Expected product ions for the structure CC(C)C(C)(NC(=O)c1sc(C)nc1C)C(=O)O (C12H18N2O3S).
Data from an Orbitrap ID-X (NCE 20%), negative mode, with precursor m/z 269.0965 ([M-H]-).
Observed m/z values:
(70.996 9) / (112.022 58) / (156.012 2) / (205.057 4) / (269.096 100)
